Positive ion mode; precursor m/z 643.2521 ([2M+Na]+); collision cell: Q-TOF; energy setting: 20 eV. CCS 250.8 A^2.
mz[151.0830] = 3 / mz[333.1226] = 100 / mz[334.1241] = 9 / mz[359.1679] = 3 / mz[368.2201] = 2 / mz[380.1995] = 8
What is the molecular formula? C18H18N2O3
